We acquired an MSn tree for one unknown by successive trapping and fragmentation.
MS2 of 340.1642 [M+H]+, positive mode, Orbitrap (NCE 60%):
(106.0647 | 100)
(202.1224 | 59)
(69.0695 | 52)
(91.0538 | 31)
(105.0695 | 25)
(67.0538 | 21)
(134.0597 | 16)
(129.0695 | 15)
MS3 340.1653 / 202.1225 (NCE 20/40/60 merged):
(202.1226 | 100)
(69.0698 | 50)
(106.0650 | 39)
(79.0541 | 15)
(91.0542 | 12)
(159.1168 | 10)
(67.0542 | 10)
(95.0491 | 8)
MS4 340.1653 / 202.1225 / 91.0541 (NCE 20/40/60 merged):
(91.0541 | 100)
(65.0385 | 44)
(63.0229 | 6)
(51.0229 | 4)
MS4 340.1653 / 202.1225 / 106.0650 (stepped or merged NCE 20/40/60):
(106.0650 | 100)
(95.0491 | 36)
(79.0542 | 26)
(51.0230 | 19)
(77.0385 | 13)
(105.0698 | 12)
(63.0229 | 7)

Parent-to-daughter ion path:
C19H22N3O3+, minus C6H6N2O2 gives C13H16NO+, minus C6H9NO gives C7H7+
C19H22N3O3+, minus C6H6N2O2 gives C13H16NO+, minus C6H8O gives C7H8N+
Question: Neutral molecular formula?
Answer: C19H21N3O3
Question: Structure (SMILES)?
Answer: c1(NC(=O)C2CCCC2)cccc(CNc2cccc(C(=O)O)n2)c1
